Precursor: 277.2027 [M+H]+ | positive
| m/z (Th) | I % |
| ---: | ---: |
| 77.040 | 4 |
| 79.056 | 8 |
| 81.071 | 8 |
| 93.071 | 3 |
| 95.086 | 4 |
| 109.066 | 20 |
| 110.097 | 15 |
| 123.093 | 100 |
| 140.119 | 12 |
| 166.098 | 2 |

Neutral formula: C15H24N4O. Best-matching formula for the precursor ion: C15H25N4O+. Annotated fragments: 140.119 C7H14N3+, 123.093 C7H11N2+, 110.097 C7H12N+, 109.066 C7H9O+, 95.086 C7H11+, 81.071 C6H9+, 79.056 C6H7+, 77.040 C6H5+. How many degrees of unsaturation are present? 6. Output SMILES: Cc1cc(CCNC(=O)C2NCC23CCCC3)nn1C. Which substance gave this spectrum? N-[2-(1,5-dimethyl-1H-pyrazol-3-yl)ethyl]-2-azaspiro[3.4]octane-1-carboxamide. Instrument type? Bruker timsTOF Pro 2. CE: 40 eV. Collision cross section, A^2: 166.0.
